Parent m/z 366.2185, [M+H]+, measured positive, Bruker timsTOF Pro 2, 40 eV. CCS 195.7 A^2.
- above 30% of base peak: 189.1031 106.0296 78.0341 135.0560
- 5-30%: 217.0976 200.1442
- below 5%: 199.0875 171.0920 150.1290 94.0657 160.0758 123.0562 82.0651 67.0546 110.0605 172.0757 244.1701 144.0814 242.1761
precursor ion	C22H28N3O2+
formula	C22H27N3O2
smiles	CC(C)(C)c1ccc(NC(=O)C2CCN(C(=O)c3ccccn3)CC2)cc1
